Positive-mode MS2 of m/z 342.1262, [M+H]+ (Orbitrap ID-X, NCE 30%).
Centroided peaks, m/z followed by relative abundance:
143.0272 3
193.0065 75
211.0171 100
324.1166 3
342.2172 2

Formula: C18H19N3O2S
Groups: amide; benzene ring; thiazole; pyrimidine
Smiles: CCCCc1ccc(NC(=O)c2cnc3scc(C)n3c2=O)cc1
